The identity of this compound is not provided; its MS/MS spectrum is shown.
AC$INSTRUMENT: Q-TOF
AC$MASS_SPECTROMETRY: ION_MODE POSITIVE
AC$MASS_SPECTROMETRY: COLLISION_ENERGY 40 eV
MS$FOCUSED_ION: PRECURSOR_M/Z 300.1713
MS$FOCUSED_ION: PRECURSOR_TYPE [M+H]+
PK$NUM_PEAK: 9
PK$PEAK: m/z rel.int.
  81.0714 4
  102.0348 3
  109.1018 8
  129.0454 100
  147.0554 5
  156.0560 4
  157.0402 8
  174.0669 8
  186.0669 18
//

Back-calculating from [M+H]+, 300.1713 - 1.0073 yields a neutral mass of 299.1640 Da.
Within 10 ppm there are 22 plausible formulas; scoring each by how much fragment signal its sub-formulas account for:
C8H23FN7O2P +1.8 ppm, 33%
C17H21N3O2 +2.2 ppm, 97%
C9H25N5O4S +4.3 ppm, 14%
C12H22ClN7 +5.0 ppm, 27%
C10H26FN5S2 +8.9 ppm, 17%
The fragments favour C17H21N3O2 (+2.2 ppm; RDBE 9).
Main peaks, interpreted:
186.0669 C10H8N3O+, loss of C7H14O
174.0669 C9H8N3O+, loss of C8H14O
157.0402 C9H5N2O+, loss of C8H17NO
129.0454 C8H5N2+, loss of C9H17NO2
109.1018 C8H13+, loss of C9H9N3O2
Here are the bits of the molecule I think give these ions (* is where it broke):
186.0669 *CNC(=O)c1ccc2cccnc2n1
174.0669 *NC(=O)c1ccc2cccnc2n1
157.0402 *C(=O)c1ccc2cccnc2n1
129.0454 *c1ccc2cccnc2n1
Record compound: N-[(2,2-dimethyloxan-4-yl)methyl]-1,8-naphthyridine-2-carboxamide [C17H21N3O2] CC1(C)CC(CNC(=O)c2ccc3cccnc3n2)CCO1
